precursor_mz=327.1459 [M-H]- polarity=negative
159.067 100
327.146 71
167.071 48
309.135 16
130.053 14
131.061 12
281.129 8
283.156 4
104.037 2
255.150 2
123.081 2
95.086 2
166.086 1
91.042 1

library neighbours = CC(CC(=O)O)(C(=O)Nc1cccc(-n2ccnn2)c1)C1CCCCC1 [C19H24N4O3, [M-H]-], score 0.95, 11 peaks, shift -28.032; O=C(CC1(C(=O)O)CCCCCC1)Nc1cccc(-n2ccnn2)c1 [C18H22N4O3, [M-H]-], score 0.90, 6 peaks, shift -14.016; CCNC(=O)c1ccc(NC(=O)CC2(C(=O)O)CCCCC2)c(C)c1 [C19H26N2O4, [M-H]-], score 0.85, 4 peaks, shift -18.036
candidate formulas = C9H24N6O5S (+0.9 ppm), C17H20N4O3 (-1.1 ppm), C14H29FO3S2 (-3.2 ppm); 44 CHNOPSFCl formulas within 10 ppm
formula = C17H20N4O3
fragments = 309.135 C17H17N4O2-; 167.071 C9H11O3-; 159.067 C8H7N4-
smiles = O=C(CC1(C(=O)O)CCCCC1)Nc1cccc(-n2ccnn2)c1
instrument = Bruker timsTOF Pro 2
collision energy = stepped 20/40/60 eV
ccs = 181.8
